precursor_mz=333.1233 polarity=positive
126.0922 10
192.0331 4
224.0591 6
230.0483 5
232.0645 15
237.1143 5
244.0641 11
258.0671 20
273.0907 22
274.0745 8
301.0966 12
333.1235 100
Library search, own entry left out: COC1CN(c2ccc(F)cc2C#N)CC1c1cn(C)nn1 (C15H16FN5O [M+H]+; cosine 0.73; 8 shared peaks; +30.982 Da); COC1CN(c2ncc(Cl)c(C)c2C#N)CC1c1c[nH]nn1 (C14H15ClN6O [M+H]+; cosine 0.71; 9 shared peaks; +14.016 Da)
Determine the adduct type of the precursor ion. [M+H]+
Formulas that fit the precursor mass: C15H17ClN6O (+2.4 ppm), C15H19F3N2OS (-3.0 ppm), C10H14F6N6 (-7.2 ppm); 76 CHNOPSFCl formulas within 10 ppm
Write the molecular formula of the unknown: C15H17ClN6O
Annotated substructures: methoxy; nitrile; pyridine; pyrrolidine; aryl chloride
What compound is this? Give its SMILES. COC1CN(c2nc(C)c(C#N)cc2Cl)CC1c1cn(C)nn1
MS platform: Bruker timsTOF Pro 2
Collision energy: 20 eV
Collision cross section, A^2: 174.6
